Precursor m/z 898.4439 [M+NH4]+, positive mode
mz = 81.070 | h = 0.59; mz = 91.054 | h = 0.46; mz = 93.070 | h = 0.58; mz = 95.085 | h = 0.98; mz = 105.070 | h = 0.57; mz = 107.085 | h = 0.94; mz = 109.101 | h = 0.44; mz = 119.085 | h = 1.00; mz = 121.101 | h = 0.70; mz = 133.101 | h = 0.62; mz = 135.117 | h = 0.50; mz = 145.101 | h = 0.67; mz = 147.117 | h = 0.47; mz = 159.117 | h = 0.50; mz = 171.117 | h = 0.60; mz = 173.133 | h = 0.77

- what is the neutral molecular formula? C44H64O18
- Which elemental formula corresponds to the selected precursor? C44H68NO18+
- Annotation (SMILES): CC(=O)OC1CC(C)(C(=O)O)CC2C3=CC(=O)C4C5(C)CCC(OC6OC(C(=O)O)C(O)C(O)C6OC6OC(C(=O)O)C(O)C(O)C6O)C(C)(C)C5CCC4(C)C3(C)CCC12C
- Identify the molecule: 22-Acetoxyglycyrrhizin
- Organisms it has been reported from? Glycyrrhiza inflata, Glycyrrhiza uralensis, Glycyrrhiza glabra
- Which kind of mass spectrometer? Orbitrap ID-X
- Collision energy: NCE 60
